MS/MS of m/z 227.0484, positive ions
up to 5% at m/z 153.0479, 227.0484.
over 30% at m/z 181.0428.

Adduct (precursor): [M+H]+
Molecular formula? C9H10N2O3S
Report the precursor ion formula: C9H11N2O3S+
Fragment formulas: 181.0428 C8H9N2OS+
Annotated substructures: carboxylic acid, lactam, thiazole
Structure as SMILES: O=C(O)Cc1csc(N2CCCC2=O)n1
Instrument: Orbitrap ID-X
Which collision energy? NCE 30
